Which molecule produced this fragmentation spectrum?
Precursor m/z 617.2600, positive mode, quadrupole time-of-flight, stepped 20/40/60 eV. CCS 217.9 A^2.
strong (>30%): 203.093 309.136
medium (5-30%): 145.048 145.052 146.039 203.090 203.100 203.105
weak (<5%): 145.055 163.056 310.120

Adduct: [2M+H]+
Neutral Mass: 308.1273
Precursor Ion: C34H33N8O4+
Formula: C17H16N4O2
Rdbe: 12
Groups: amide, benzene ring, pyridine, imidazole
Smiles: CC1COc2ccccc2CN1C(=O)c1ccc2nc[nH]c2n1
